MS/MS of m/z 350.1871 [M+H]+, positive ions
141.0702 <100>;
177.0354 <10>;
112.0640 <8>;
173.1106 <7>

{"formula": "C21H23N3O2", "fragments": "173.1106 C11H13N2+; 112.0640 C5H8N2O+", "rdbe": "12", "smiles": "N#Cc1ccccc1-c1ccc(CNC(=O)N2CCCC(CO)C2)cc1", "instrument": "Bruker timsTOF Pro 2", "collision_energy": "20/40/60 eV combined", "ccs": "253.5"}
